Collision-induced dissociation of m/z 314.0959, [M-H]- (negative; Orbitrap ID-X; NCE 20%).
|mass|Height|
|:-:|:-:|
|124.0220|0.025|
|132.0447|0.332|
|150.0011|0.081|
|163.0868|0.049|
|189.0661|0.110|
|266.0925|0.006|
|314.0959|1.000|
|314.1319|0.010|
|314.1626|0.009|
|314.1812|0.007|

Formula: C16H17N3O2S
Fragments: 189.0661 C10H9N2O2-, 163.0868 C9H11N2O-, 150.0011 C7H4NOS-, 132.0447 C8H6NO-
Smiles: CNC(=O)Cc1ccc(NC(=O)c2cccnc2SC)cc1
